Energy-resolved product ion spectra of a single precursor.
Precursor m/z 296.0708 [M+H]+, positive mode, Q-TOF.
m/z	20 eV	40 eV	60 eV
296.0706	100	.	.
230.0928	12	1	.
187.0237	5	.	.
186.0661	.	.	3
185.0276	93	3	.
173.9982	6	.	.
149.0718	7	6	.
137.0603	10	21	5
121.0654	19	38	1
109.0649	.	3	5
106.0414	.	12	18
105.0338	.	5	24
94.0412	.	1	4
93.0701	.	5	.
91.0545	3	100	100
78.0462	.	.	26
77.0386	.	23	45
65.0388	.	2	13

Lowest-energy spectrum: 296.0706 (C12H14N3O4S+) on top. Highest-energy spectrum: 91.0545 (C7H7+) on top.
For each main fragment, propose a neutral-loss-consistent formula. 185.0276 C8H9O3S+; 121.0654 C8H9O+; 105.0338 C7H5O+; 91.0545 C7H7+; 78.0462 C6H6+; 77.0386 C6H5+. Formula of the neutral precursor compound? C12H13N3O4S. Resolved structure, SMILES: c1(S(=O)(=O)Nc2ccc(O)nn2)ccc(OC)c(C)c1.
